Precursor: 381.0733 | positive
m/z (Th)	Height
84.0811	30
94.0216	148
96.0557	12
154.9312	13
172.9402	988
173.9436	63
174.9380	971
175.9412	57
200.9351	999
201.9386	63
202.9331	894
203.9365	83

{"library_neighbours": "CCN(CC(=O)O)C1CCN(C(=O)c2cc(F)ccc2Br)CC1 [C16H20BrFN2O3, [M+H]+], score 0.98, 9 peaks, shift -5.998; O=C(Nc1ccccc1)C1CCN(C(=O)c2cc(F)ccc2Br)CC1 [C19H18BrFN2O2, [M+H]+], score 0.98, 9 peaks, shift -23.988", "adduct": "[M+H]+", "formula": "C16H18BrFN4O", "rdbe": "9", "smiles": "Brc1cc(C(=O)N2CCn3c(CC(C)C)nnc3C2)ccc1F", "name": "7-(3-bromo-4-fluorobenzoyl)-3-(2-methylpropyl)-5H,6H,7H,8H-[1,2,4]triazolo[4,3-a]pyrazine", "instrument": "Bruker timsTOF Pro 2", "collision_energy": "60 eV", "ccs": "184.6"}
